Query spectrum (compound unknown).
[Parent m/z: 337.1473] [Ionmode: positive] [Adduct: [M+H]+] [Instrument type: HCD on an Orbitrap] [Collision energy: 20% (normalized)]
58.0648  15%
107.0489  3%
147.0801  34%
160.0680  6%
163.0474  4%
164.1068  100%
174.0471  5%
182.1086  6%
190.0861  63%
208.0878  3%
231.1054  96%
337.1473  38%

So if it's [M+H]+, the molecule itself is 337.1473 - 1.0073 = 336.1400 Da.
At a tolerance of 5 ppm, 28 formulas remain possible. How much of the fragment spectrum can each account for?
C16H18F2N4O2 +0.7 ppm, 99%
C17H22FN2O2P -0.8 ppm, 99%
C18H22ClFN2O -1.3 ppm, 99%
Tied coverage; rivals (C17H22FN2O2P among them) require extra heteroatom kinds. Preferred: C16H18F2N4O2, +0.7 ppm, RDBE 9.
Consistent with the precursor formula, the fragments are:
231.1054 C9H13F2N4O+, loss of C7H6O
190.0861 C11H12NO2+, loss of C5H7F2N3
164.1068 C10H14NO+, loss of C6H5F2N3O
147.0801 C10H11O+, loss of C6H8F2N4O
58.0648 C3H8N+, loss of C13H11F2N3O2
Here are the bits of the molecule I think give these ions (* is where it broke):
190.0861 *C(=O)N1Cc2ccccc2OCC1C
164.1068 *N1Cc2ccccc2OCC1C
147.0801 *Cc1ccccc1OCC(*)C
All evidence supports C16H18F2N4O2 with the connectivity CC1COc2ccccc2CN1C(=O)Nc1ccn(CC(F)F)n1.
